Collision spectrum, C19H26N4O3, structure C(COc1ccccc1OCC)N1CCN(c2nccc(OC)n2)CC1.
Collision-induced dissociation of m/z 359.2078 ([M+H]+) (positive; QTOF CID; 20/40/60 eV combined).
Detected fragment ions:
83.061, 4 <C4H7N2+>; 95.061, 8 <C5H7N2+>; 96.045, 4; 109.040, 10 <C5H5N2O+>; 124.088, 5 <C6H10N3+>; 126.066, 12 <C5H8N3O+>; 137.061, 7 <C8H9O2+>; 150.066, 4 <C7H8N3O+>; 152.082, 100 <C7H10N3O+>; 178.098, 39 <C9H12N3O+>; 208.133, 4 <C12H18NO2+>; 221.140, 6 <C11H17N4O+>; 359.209, 96 <C19H27N4O3+>
Collision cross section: 186.6
